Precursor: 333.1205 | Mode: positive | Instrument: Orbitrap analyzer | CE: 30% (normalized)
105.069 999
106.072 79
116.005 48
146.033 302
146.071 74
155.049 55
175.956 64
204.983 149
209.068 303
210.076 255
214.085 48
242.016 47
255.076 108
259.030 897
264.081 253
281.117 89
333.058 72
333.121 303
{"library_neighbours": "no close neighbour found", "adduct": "[M+Na]+", "candidate_formulas": "C10H19F5N2O3 (-1.0 ppm), C14H22F3O2P (+1.1 ppm), C18H18N2O3 (-1.5 ppm), C9H20FN6O3P (-1.9 ppm), C11H18N8OS (-3.7 ppm); 21 CHNOPSFCl formulas within 5 ppm", "formula": "C18H18N2O3", "smiles": "COc1ccccc1OCC#CCNC(=O)Nc1ccccc1"}
